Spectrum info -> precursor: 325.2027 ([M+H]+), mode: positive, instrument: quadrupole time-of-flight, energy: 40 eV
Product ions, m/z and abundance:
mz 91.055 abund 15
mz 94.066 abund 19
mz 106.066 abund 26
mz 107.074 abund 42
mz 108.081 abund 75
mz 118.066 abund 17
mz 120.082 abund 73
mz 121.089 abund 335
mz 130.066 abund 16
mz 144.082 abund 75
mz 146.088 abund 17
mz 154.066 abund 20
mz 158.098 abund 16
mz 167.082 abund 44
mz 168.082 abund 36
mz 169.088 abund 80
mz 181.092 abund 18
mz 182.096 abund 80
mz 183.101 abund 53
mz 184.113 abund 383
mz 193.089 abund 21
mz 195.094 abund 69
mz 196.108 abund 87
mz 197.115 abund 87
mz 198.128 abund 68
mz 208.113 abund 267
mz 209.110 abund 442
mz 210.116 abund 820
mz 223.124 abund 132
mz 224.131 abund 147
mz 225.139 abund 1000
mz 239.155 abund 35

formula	C19H24N4O
groups	lactam; tertiary amine; aniline nitrogen; benzene ring; pyridine; piperazine
smiles	C1(=O)CN(Cc2cccc(NCc3cc(C)nc(C)c3)c2)CCN1
